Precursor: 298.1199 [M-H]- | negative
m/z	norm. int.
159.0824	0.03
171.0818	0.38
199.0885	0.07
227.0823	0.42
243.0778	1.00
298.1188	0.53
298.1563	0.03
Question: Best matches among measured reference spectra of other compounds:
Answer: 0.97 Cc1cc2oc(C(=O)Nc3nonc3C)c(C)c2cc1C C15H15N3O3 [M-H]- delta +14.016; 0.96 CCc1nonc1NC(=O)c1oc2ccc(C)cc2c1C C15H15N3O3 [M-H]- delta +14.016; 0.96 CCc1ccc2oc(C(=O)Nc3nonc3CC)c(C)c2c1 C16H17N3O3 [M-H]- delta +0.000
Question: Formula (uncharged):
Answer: C16H17N3O3
Question: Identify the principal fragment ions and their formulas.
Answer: 171.0818 C12H11O-, 159.0824 C11H11O-
Question: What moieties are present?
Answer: amide; benzene ring; furan
Question: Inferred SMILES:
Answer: CCc1nonc1NC(=O)c1oc2cc(C)c(C)cc2c1C
Question: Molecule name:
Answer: N-(4-ethyl-1,2,5-oxadiazol-3-yl)-3,5,6-trimethyl-1-benzofuran-2-carboxamide
Question: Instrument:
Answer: Bruker timsTOF Pro 2
Question: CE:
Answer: stepped 20/40/60 eV
Question: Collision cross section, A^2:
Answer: 177.1
